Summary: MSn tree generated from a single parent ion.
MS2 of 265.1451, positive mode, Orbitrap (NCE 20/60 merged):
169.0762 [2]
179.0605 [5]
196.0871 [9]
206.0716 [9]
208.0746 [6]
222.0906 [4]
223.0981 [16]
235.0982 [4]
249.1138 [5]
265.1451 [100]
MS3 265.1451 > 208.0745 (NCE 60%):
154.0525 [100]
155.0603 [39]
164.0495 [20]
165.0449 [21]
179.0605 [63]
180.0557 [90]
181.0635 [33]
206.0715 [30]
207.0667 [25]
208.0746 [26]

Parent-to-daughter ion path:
C16H17N4+ -(C4H9)-> C12H8N4+
- Which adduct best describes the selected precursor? [M+H]+
- Deduce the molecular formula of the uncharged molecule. C16H16N4
- SMILES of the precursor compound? CC1CCc2nc(N)c(C#N)c(-c3cccnc3)c2C1
